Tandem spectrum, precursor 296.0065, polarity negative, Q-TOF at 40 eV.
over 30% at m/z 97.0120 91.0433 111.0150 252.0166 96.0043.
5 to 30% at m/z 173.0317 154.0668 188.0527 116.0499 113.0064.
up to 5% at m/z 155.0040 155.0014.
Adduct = [M-H]-
Formula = C12H11NO4S2
Smiles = Cc1ccc(S(=O)(=O)Nc2ccccc2C(=O)O)s1
